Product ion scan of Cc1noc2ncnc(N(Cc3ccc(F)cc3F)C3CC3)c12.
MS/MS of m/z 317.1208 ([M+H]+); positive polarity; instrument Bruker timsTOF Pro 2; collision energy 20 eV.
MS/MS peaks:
122.060 23
127.036 999 C7H5F2+
149.070 30
162.067 21
163.065 32
164.081 25
190.085 50 C9H10N4O+
274.116 31
276.094 66
289.091 291 C14H11F2N4O+
317.121 944 C16H15F2N4O+
Ion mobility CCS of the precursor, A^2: 167.1
